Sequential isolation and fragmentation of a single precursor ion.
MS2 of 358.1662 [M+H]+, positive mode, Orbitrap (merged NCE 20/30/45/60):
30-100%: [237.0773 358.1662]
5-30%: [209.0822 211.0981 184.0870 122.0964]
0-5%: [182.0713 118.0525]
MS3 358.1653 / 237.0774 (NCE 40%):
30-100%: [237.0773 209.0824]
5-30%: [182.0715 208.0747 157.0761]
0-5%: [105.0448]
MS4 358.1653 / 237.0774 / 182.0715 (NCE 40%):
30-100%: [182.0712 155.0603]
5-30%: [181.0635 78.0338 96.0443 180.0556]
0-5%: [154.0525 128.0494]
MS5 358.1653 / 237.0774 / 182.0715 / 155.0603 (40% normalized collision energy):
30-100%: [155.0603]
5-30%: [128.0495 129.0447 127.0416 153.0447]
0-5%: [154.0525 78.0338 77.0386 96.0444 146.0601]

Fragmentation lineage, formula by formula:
C21H20N5O+, minus C8H11N gives C13H9N4O+, minus C2HNO gives C11H8N3+, minus CHN gives C10H7N2+
Q: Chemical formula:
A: C21H19N5O
Q: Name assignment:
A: 1-(3,4-DIMETHYLPHENYL)-3-[2-(PYRIDIN-4-YL)IMIDAZO[1,2-A]PYRIDIN-3-YL]UREA
Q: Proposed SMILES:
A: Cc1ccc(NC(=O)Nc2c(-c3ccncc3)nc3ccccn23)cc1C
